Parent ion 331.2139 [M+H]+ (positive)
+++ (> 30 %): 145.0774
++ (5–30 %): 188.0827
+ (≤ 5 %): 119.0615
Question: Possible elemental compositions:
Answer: C18H26N4O2 (+3.2 ppm), C13H26F4N4O (+7.1 ppm), C17H30O6 (+7.2 ppm), C15H27F5N2 (-8.5 ppm); 19 CHNOPSFCl formulas within 10 ppm
Question: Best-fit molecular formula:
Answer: C18H26N4O2
Question: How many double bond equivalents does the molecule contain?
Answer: 8
Question: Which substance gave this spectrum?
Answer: 2,2,6,6-tetramethyl-N-({7-methylimidazo[1,2-a]pyridin-2-yl}methyl)morpholine-4-carboxamide
Question: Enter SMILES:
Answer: Cc1ccn2cc(CNC(=O)N3CC(C)(C)OC(C)(C)C3)nc2c1
Question: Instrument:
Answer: Bruker timsTOF Pro 2
Question: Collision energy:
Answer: 40 eV
Question: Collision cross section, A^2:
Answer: 186.4
